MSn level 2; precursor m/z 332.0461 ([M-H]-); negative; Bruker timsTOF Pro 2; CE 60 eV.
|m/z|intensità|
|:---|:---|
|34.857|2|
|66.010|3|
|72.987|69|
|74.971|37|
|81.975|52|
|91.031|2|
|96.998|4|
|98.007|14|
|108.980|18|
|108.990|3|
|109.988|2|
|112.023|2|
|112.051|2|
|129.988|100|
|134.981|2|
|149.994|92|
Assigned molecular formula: C11H13F2N5OS2
Any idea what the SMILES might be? CCN(CCc1nccs1)C(=O)Nc1nnc(C(F)F)s1
